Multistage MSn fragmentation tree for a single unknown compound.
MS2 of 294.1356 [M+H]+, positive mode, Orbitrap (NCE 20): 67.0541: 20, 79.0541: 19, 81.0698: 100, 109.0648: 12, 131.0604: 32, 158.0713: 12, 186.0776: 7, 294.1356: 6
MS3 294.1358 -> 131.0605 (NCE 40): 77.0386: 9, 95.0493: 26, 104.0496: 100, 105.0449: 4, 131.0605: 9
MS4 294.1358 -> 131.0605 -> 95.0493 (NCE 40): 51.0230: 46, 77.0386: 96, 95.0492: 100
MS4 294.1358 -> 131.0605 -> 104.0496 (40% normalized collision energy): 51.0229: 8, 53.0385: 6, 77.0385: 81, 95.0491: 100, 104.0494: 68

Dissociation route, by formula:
C16H16N5O+ -(C8H9N3O)-> C8H7N2+ -(CHN)-> C7H6N+
Suggest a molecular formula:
C16H15N5O
Structure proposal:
n1oc(C2CC3(CC3)C2)nc1-c1n[nH]nc1-c1ccccc1
